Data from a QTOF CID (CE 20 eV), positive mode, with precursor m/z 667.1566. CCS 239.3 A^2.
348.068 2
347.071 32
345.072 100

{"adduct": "[2M+Na]+", "formula": "C14H15ClN4O3", "fragments": "345.072 C14H15ClN4NaO3+", "rdbe": "9"}
